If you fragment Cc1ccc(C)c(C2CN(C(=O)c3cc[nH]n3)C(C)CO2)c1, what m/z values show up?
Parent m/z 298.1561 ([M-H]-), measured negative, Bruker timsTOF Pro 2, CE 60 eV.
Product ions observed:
67.031 [1.00] <C3H3N2->,
80.051 [0.23] <C5H6N->,
92.026 [0.11] <C4H2N3->,
105.046 [0.05],
111.019 [0.06],
128.072 [0.03] <C6H10NO2->,
129.071 [0.38] <C10H9->,
130.041 [0.06] <C7H4N3->,
130.067 [0.03],
144.057 [0.04] <C8H6N3->,
145.065 [0.05] <C10H9O->,
147.082 [0.07] <C10H11O->
